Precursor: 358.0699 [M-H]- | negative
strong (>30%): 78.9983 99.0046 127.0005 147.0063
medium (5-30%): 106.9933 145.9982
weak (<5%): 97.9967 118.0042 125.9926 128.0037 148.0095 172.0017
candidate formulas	C19H12F3NO3 (+0.7 ppm), C12H20F2NO5PS (+1.1 ppm), C22H17NS2 (-8.5 ppm); 117 CHNOPSFCl formulas within 10 ppm
formula	C19H12F3NO3
smiles	c1cccc(Oc2ccccc2)c1NC(=O)c1cc(F)c(F)c(O)c1F
instrument	Bruker timsTOF Pro 2
collision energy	60 eV
ccs	179.3
